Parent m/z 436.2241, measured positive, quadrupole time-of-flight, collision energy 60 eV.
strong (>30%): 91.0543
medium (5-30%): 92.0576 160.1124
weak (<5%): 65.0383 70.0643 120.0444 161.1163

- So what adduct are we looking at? [M+H]+
- Write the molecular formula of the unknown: C25H29N3O4
- Proposed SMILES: O=C(Nc1cccc(C(=O)N2CCCCC2C(=O)O)c1)C1CCCN1Cc1ccccc1
- What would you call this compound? 1-[3-(1-benzylpyrrolidine-2-amido)benzoyl]piperidine-2-carboxylic acid
